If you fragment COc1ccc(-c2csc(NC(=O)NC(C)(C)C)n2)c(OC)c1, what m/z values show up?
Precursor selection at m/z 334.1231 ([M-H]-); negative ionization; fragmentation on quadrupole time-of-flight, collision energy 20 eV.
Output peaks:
334.1237 [224] <C16H20N3O3S->
235.0547 [999] <C11H11N2O2S->
203.0282 [86] <C10H7N2OS->
CCS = 190.7
